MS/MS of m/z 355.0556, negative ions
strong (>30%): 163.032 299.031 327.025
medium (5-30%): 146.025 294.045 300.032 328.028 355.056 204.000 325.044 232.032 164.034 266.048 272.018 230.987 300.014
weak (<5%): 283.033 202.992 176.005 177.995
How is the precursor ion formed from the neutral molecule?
[M-H]-
Anyone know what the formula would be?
C18H13FN2O3S
Any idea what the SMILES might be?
O=C(Nc1nc(-c2ccc3c(c2)OCCO3)cs1)c1ccc(F)cc1
Instrument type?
Bruker timsTOF Pro 2
CE:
40 eV
CCS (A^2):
187.7
